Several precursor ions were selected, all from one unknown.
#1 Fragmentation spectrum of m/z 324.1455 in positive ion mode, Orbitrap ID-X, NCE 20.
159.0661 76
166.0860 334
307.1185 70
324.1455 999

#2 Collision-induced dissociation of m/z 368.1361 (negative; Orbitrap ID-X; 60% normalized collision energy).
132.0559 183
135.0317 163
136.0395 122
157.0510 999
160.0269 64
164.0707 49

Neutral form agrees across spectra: 323.1382 from 324.1455 as [M+H]+; 323.1379 from 368.1361 as [M+HCOO]-.
Q: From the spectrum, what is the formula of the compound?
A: C17H17N5O2
Q: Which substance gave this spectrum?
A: 4-(2-amino-1,4-dihydro[1,3,5]triazino[1,2-a]benzimidazol-4-yl)-2-ethoxyphenol
Q: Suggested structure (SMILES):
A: c1cc(C2N=C(N)Nc3nc4ccccc4n32)cc(OCC)c1O
